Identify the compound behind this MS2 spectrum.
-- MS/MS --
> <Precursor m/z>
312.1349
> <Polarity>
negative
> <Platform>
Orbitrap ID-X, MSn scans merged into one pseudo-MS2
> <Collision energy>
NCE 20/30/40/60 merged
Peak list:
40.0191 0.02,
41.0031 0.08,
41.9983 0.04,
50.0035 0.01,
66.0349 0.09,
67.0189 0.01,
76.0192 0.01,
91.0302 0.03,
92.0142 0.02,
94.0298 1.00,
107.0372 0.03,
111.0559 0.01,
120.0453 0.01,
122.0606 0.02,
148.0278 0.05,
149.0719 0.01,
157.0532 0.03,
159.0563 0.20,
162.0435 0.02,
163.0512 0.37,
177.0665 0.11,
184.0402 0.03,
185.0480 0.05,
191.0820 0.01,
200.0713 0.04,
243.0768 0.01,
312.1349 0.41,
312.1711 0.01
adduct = [M-H]-
neutral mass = 313.1426
precursor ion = C17H18N3O3-
fragments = 185.0480 C11H7NO2-; 177.0665 C9H9N2O2-; 163.0512 C8H7N2O2-; 159.0563 C9H7N2O-; 148.0278 C7H4N2O2-; 94.0298 C5H4NO-; 66.0349 C4H4N-; 41.0031 C2HO-
diagnostic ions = 41.9983 = cyanate
formula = C17H19N3O3
smiles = COc1cccc(N2CCN(C(=O)c3cccc(=O)[nH]3)CC2)c1
